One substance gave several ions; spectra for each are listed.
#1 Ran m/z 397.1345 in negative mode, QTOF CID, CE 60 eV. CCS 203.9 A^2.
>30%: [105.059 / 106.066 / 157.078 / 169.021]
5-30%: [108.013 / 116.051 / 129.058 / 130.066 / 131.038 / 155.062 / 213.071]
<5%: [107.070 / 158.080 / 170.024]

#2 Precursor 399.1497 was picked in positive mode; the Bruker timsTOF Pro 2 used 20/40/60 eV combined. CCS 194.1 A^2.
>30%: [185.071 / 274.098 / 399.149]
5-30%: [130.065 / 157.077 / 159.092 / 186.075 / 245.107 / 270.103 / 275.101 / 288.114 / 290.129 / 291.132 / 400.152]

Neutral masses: 398.1418 from 397.1345 as [M-H]-, 398.1424 from 399.1497 as [M+H]+.
1. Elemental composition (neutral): C20H22N4O3S
2. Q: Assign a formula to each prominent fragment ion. from the [M-H]- precursor, 213.071 C9H13N2O2S-; 157.078 C10H9N2-; 155.062 C10H7N2-; 116.051 C8H6N-; 105.059 C7H7N-
3. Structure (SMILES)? Cc1ccc(S(=O)(=O)N(C)C)cc1NC(=O)c1cnn(-c2ccccc2C)c1
